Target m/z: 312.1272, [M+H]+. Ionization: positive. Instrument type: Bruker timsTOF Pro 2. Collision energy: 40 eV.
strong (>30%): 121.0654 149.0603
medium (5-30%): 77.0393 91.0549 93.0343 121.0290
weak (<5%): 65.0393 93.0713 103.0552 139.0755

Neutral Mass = 311.1191
Precursor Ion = C15H22NO4S+
Fragments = 149.0603 C9H9O2+, 121.0654 C8H9O+, 121.0290 C7H5O2+, 91.0549 C7H7+, 77.0393 C6H5+
Diagnostic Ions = 77.0393 = phenyl
Formula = C15H21NO4S
Rdbe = 6
Groups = amide; benzene ring; piperidine
Smiles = N1(C(=O)c2cccc(OCC)c2)CCCC(S(C)(=O)=O)C1
Name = 1-(3-ethoxybenzoyl)-3-methanesulfonylpiperidine
